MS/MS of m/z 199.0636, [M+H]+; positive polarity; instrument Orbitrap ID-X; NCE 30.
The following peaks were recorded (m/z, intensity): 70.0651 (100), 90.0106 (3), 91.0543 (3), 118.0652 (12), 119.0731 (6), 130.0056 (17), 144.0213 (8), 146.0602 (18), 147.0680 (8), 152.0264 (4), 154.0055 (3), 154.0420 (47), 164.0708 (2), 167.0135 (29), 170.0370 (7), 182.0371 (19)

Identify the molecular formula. C9H11ClN2O. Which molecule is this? Tebanicline. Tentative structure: Clc1ccc(OCC2CCN2)cn1.
